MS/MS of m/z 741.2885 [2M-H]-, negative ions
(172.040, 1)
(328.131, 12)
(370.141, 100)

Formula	C19H21N3O5
Precursor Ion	C38H41N6O10-
Fragments	370.141 C19H20N3O5-; 328.131 C17H18N3O4-
Smiles	CC(=O)N(CC(=O)O)CC1CN(C(=O)c2ccc3ncccc3c2)CCO1
Instrument	Bruker timsTOF Pro 2
Collision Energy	40 eV
Ccs	253.4
